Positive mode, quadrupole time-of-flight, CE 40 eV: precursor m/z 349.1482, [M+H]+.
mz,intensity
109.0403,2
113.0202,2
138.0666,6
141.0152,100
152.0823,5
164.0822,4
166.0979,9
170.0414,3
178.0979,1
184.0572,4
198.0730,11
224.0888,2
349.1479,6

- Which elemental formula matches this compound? C17H18F2N4O2
- Annotated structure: COc1ccnc(N2CCCN(C(=O)c3c(F)cccc3F)CC2)n1
- Can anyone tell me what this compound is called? 1-(2,6-difluorobenzoyl)-4-(4-methoxypyrimidin-2-yl)-1,4-diazepane
